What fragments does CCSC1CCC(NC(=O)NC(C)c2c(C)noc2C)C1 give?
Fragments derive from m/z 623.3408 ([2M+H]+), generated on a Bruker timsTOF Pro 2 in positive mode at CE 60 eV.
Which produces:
67.0536 (0.112) = C5H7+; 82.0654 (0.231) = C5H8N+; 84.0830 (0.040); 98.0608 (0.031) = C5H8NO+; 124.0760 (1.000) = C7H10NO+; 125.0738 (0.048); 127.0888 (0.144); 129.0745 (0.835) = C7H13S+; 146.1002 (0.404) = C7H16NS+; 148.1087 (0.032); 153.1012 (0.041) = C8H13N2O+; 172.0789 (0.521) = C8H14NOS+; 174.0714 (0.029); 250.1576 (0.044)
